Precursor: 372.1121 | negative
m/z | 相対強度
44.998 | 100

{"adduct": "[M+HCOO]-", "formula": "C18H18ClN3O", "rdbe": "11", "class": "Phenylpropanoids and polyketides / Linear 1,3-diarylpropanoids", "smiles": "CC(O)(c1ccccc1)C(Cc1ccc(Cl)cc1)n1cncn1", "name": "Brassinazole", "instrument": "Orbitrap ID-X", "collision_energy": "NCE 15"}
